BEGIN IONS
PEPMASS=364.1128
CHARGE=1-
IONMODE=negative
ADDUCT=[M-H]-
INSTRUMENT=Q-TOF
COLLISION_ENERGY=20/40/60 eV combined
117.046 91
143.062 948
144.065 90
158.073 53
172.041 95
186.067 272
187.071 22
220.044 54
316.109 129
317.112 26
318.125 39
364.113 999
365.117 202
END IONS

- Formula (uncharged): C20H19N3O2S
- Structure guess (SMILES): CSCc1c(C(=O)NC(C)c2nc3ccccc3[nH]2)oc2ccccc12
